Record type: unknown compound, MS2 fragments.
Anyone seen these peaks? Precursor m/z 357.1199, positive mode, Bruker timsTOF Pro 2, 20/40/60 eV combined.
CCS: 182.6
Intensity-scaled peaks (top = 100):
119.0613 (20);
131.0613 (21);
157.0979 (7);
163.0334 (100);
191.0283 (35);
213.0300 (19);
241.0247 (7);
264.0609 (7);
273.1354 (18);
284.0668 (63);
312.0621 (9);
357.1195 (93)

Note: [M+H]+ assumed; M = 357.1199 - 1.0073 = 356.1126 Da.
Formula: C15H18F2N4O2S, +2.2 ppm, RDBE 8 (one of 102 candidates at 10 ppm).
Subformula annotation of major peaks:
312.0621 C13H12F2N3O2S+, loss of dimethylamine or ethylamine (C2H7N)
284.0668 C12H12F2N3OS+, loss of C3H7NO
273.1354 C14H17N4O2+, loss of CH2F2S
241.0247 C10H7F2N2OS+, loss of C5H12N2O
213.0300 C9H7F2N2S+, loss of C6H12N2O2
157.0979 C7H13N2O2+, loss of C8H6F2N2S
With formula C15H18F2N4O2S, the structure that explains the spectrum is CCNC(=O)C(C)NC(=O)Cn1c(SC(F)F)nc2ccccc21.
Any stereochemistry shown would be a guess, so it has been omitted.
